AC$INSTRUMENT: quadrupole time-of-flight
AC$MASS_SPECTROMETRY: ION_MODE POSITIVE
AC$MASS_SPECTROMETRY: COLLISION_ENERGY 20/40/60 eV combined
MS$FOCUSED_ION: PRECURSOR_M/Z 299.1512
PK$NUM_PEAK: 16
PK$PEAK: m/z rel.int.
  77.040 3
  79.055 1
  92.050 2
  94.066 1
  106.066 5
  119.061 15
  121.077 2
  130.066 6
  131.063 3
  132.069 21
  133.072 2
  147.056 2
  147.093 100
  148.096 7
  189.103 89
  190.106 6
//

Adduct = [M+H]+
Formula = C16H18N4O2
Smiles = N1(Cc2nc(C3CC3)no2)c2ccccc2NC(=O)CC1C
